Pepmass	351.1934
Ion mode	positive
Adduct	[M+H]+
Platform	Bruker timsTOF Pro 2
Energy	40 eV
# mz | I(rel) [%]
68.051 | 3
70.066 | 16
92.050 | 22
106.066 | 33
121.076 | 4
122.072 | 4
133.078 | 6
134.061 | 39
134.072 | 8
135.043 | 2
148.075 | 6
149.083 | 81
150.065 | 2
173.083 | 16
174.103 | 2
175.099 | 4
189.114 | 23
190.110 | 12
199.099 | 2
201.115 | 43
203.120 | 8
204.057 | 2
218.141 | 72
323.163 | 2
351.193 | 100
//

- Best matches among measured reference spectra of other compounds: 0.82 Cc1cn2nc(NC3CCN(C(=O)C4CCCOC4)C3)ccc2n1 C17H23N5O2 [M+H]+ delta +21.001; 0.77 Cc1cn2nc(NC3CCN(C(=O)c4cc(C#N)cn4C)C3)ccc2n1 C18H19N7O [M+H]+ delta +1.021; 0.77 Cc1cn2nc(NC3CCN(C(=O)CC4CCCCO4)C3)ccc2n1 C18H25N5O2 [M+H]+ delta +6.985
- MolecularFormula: C19H22N6O
- Loss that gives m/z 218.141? C8H7NO
- Substructure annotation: amide, pyridine, pyrrolidine, imidazole
- Top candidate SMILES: Cc1cn2nc(NC3CCN(C(=O)CCc4cccnc4)C3)ccc2n1
